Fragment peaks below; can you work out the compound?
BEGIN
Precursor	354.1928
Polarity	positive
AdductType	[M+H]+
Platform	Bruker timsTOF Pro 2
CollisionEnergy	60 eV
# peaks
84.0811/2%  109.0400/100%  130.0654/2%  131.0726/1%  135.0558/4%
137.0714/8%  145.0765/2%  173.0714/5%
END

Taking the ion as [M+H]+, the neutral mass is 354.1928 - 1.0073 = 353.1855 Da.
10 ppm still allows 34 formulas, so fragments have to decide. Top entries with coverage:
C19H23N5O2 +1.0 ppm, 100%
C16H24FN5O3 -2.2 ppm, 100%
C14H24ClN9 +3.4 ppm, 100%
C17H22F3N5 +7.9 ppm, 100%
C14H21F2N9 -9.3 ppm, 100%
Both C19H23N5O2 and C14H24ClN9 annotate the same product ions, yet the formula is C19H23N5O2 (+1.0 ppm, RDBE 11).
Going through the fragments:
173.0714 C10H9N2O+, loss of C9H15N3O
137.0714 C7H9N2O+, loss of C12H15N3O
135.0558 C7H7N2O+, loss of C12H17N3O
109.0400 C5H5N2O+, loss of C14H19N3O
Which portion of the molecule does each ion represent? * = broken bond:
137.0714 *C(=O)c1cc(C)nn1CC
109.0400 *C(=O)c1cc(C)nn1*
Conclusion: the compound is CCn1nc(C)cc1C(=O)N1CCC(n2c(=O)[nH]c3ccccc32)CC1, formula C19H23N5O2.
